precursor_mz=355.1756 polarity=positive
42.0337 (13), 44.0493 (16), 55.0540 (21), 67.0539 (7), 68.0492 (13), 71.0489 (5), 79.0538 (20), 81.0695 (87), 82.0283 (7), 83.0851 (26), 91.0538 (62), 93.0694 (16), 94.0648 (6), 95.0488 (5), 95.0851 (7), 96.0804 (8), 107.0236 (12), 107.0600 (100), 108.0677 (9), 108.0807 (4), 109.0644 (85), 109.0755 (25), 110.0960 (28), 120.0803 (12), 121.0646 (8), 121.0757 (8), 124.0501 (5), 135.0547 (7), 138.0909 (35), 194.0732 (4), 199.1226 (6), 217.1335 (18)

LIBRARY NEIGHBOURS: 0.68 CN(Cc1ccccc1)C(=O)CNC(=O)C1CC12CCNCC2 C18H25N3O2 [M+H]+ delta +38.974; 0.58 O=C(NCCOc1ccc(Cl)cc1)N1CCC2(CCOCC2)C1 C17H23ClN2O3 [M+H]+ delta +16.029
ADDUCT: [M+H]+
NEUTRAL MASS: 354.1692
CANDIDATE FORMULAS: C19H22N4O3 (-2.4 ppm), C12H27FN6OS2 (+3.2 ppm), C11H24ClFN8O2 (-3.3 ppm); 27 CHNOPSFCl formulas within 5 ppm
FORMULA: C19H22N4O3
PRECURSOR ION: C19H23N4O3+
SMILES: Cc1oncc1C(=O)Nc1ccc(NC(=O)C2CC23CCNCC3)cc1
INSTRUMENT: Orbitrap ID-X
COLLISION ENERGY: 60% (normalized)
